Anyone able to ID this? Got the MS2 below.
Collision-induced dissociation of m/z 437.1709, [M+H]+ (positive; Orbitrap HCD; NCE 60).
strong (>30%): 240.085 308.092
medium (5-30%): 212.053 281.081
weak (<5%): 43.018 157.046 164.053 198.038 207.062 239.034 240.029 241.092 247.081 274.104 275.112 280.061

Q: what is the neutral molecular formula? C22H26F2N2O3S. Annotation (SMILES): CC(=O)Nc1sc2c(c1C(c1ccc(OC(F)F)cc1)N1CCOCC1)CCCC2.
